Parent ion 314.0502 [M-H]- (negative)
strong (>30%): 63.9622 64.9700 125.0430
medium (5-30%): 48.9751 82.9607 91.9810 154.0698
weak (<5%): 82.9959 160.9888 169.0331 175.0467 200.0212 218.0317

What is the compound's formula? C11H16F3NO2S2
Product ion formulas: 125.0430 C7H9S-; 64.9700 HO2S-; 63.9622 O2S-
Structural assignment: CC(C)(CNS(=O)(=O)CCC(F)(F)F)c1ccsc1
MS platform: Orbitrap ID-X
CE: 60% (normalized)
